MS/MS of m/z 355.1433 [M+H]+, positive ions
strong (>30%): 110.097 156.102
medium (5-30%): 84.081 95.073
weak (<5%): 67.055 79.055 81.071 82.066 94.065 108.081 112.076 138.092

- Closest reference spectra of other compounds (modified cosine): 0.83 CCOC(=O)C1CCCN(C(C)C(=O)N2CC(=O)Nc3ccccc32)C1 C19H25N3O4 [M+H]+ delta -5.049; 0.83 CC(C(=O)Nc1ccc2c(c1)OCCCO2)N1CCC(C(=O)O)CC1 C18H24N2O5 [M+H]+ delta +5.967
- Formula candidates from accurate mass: C18H19ClN6 (+0.1 ppm), C17H23ClN2O4 (+3.9 ppm), C11H18N10O2S (+7.2 ppm), C16H26ClF2O2P (+9.4 ppm); 77 CHNOPSFCl formulas within 10 ppm
- Formula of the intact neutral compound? C17H23ClN2O4
- Top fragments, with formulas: 156.102 C8H14NO2+; 110.097 C7H12N+; 95.073 C6H9N+; 94.065 C6H8N+; 84.081 C5H10N+
- Key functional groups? carboxylic acid, amide, methoxy, tertiary amine, benzene ring, pyrrolidine, aryl chloride
- Name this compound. 1-{1-[(4-chloro-2-methoxy-5-methylphenyl)carbamoyl]ethyl}-3-methylpyrrolidine-3-carboxylic acid
- Translate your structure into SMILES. COc1cc(Cl)c(C)cc1NC(=O)C(C)N1CCC(C)(C(=O)O)C1
- MS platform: Bruker timsTOF Pro 2
- Energy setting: 60 eV
